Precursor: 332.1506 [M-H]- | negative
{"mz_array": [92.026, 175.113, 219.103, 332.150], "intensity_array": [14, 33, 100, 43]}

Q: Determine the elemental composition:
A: C18H23NO5
Q: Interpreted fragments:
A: 219.103 C13H15O3-; 175.113 C12H15O-; 92.026 C6H4O-
Q: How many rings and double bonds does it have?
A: 8
Q: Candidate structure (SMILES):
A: c1ccc(OC2CCCCC2)cc1C(=O)N1CCOCC1C(=O)O
Q: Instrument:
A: Bruker timsTOF Pro 2
Q: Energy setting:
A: stepped 20/40/60 eV
Q: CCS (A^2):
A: 179.5
